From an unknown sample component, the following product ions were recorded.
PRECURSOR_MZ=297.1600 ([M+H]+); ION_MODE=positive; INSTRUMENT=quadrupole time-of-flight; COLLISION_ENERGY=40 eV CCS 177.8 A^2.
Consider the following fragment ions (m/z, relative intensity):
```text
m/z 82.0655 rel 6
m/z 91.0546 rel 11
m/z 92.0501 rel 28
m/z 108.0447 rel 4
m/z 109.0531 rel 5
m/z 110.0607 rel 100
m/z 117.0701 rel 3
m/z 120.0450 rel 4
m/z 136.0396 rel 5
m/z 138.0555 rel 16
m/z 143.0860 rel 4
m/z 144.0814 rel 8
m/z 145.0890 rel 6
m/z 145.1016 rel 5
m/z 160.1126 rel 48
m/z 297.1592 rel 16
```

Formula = C18H20N2O2
Smiles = c1(C(=O)N2Cc3ccccc3C(C)(C)C2)cc(C)nc(O)c1
